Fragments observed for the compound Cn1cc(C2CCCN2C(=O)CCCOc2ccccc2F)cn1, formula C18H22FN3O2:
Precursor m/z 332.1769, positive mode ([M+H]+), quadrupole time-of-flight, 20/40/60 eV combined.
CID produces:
135.0923	999
332.1775	433
70.0654	425
152.1191	344
220.1452	239
95.0605	180
94.0654	137
181.0668	121
133.0767	87
108.0809	70
125.0402	61
93.0574	61
CCS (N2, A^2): 180.2
